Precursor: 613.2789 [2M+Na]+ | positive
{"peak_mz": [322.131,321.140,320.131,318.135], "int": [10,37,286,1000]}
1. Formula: C15H22ClN3O
2. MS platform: Bruker timsTOF Pro 2
3. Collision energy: 40 eV
4. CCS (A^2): 262.0
